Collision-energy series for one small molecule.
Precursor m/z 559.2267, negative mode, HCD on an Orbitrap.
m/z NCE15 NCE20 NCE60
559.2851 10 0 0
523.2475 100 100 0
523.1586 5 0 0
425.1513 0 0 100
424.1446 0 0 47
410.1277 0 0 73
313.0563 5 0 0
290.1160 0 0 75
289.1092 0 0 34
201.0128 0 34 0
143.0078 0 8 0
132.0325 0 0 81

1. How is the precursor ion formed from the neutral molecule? [M+Cl]-
2. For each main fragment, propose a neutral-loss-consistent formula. 523.2475 C27H35N6O3S-, 424.1446 C21H22N5O3S-, 289.1092 C17H13N4O-
3. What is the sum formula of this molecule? C27H36N6O3S
4. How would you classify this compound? Benzene and substituted derivatives / Benzenesulfonamides
5. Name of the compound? Fedratinib
6. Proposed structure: Cc1cnc(Nc2ccc(OCCN3CCCC3)cc2)nc1Nc1cccc(S(=O)(=O)NC(C)(C)C)c1
